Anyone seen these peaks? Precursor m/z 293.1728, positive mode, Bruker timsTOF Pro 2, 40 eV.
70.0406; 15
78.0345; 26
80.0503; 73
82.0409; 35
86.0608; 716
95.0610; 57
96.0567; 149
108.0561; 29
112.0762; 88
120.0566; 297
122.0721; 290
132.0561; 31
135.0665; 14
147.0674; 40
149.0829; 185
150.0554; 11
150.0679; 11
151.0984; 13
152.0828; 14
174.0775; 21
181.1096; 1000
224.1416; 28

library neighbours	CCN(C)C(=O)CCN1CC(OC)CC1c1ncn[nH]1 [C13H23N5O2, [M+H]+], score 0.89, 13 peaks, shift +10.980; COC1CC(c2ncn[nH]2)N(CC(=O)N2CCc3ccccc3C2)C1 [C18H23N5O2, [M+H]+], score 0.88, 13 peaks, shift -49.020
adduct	[M+H]+
neutral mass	292.1648
formula	C13H20N6O2
fragments	181.1096 C8H13N4O+; 120.0566 C6H6N3+; 86.0608 C4H8NO+
smiles	COC1CC(c2ncn[nH]2)N(Cc2noc(C(C)C)n2)C1
